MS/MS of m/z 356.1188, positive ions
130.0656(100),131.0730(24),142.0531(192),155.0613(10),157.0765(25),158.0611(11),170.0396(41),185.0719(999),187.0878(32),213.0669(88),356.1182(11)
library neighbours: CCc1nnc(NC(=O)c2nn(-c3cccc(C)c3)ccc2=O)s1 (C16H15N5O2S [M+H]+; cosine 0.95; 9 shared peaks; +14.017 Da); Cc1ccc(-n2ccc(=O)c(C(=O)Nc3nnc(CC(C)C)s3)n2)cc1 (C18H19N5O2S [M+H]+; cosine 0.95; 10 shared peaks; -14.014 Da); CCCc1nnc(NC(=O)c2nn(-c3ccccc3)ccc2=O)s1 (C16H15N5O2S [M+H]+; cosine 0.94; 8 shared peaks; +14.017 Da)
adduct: [M+H]+
formula: C17H17N5O2S
fragments: 213.0669 C12H9N2O2+; 185.0719 C11H9N2O+; 142.0531 C9H6N2+
groups: amide, benzene ring
smiles: Cc1ccc(-n2ccc(=O)c(C(=O)Nc3nnc(C(C)C)s3)n2)cc1
instrument: Bruker timsTOF Pro 2
collision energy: 40 eV
ccs: 187.8
